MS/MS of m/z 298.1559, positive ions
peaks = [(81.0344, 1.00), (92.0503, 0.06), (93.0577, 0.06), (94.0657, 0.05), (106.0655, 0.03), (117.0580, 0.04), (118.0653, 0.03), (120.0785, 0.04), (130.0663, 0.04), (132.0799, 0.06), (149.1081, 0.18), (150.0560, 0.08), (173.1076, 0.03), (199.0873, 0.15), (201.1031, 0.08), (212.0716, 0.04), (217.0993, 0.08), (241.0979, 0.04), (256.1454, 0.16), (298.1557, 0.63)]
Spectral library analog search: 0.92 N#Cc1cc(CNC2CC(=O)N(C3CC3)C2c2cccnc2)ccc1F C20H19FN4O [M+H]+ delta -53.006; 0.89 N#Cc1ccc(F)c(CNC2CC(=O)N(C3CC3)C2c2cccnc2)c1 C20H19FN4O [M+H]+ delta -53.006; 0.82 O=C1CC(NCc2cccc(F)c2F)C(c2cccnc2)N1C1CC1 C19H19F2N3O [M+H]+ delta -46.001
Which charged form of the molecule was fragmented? [M+H]+
Which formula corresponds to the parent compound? C17H19N3O2
Title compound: (4R,5S)-1-cyclopropyl-4-{[(furan-2-yl)methyl]amino}-5-(pyridin-3-yl)pyrrolidin-2-one
Molecular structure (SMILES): C1(NCc2ccco2)CC(=O)N(C2CC2)C1c1cccnc1
MS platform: Bruker timsTOF Pro 2
Energy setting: stepped 20/40/60 eV
Collision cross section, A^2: 170.8
